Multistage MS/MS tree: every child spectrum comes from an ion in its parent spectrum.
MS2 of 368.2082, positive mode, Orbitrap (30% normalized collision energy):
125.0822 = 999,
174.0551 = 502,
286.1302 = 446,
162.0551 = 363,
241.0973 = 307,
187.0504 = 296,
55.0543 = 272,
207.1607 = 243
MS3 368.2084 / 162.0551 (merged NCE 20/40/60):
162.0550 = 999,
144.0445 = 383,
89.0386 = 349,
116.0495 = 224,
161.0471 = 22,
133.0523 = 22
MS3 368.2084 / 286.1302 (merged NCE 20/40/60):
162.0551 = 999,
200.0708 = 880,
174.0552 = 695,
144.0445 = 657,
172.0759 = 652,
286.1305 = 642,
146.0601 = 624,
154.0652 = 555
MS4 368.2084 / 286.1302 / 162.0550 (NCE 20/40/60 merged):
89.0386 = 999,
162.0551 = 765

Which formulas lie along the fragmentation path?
C20H26N5O2+, minus C11H18N4 gives C9H8NO2+
C20H26N5O2+, minus C6H10 gives C14H16N5O2+, minus C5H8N4 gives C9H8NO2+
- PRECURSOR_TYPE: [M+H]+
- State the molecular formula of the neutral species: C20H25N5O2
- Name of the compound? 3,4-Dehydro Cilostazol
- Write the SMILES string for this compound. c12ccc(OCCCCc3nnnn3C3CCCCC3)cc1ccc(=O)[nH]2
